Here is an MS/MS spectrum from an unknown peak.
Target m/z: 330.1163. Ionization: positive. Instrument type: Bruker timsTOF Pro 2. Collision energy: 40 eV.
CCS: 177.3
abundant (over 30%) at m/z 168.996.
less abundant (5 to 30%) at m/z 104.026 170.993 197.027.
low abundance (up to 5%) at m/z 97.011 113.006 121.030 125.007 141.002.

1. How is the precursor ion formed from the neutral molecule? [M+H]+
2. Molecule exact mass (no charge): 329.1086
3. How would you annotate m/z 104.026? C7H4O+
4. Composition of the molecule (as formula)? C18H19NO3S
5. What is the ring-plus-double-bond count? 10
6. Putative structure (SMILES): N(C(=O)c1ccccc1S(=O)(=O)CC)c1ccc2c(c1)CCC2
7. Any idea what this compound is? N-(2,3-dihydro-1H-inden-5-yl)-2-(ethanesulfonyl)benzamide
